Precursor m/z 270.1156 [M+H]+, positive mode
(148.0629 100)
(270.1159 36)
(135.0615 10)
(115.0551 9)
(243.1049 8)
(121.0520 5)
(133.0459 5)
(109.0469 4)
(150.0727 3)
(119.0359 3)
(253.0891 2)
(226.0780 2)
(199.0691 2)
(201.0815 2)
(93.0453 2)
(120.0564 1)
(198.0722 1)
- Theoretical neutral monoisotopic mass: 269.1077
- Candidate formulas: C11H13F2N5O (-1.8 ppm), C14H12FN5 (+2.4 ppm), C10H21Cl2N3O (+8.0 ppm); 17 CHNOPSFCl formulas within 10 ppm
- Formula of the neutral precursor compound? C14H12FN5
- Can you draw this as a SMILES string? Fc1cccc2c1CN(c1ncnc3[nH]ncc13)CC2
- Instrument: Bruker timsTOF Pro 2
- Collision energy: 40 eV
- CCS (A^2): 159.2
